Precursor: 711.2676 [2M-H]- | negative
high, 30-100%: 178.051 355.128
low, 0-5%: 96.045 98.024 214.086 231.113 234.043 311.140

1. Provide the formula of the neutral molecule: C19H20N2O5
2. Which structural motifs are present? carboxylic acid, amide, lactam, benzene ring, furan
3. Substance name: 5-({[1-(2-ethylphenyl)-5-oxopyrrolidin-3-yl]formamido}methyl)furan-2-carboxylic acid
4. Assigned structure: CCc1ccccc1N1CC(C(=O)NCc2ccc(C(=O)O)o2)CC1=O
5. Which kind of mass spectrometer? Bruker timsTOF Pro 2
6. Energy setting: 40 eV
7. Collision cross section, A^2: 262.6
